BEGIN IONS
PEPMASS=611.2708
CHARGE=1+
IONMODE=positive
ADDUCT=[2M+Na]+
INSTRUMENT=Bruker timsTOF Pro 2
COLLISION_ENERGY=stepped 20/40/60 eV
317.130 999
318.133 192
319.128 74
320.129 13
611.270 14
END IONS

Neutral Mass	294.1402
Formula	C15H22N2O2S
Precursor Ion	C30H44N4NaO4S2+
Fragments	317.130 C15H22N2NaO2S+
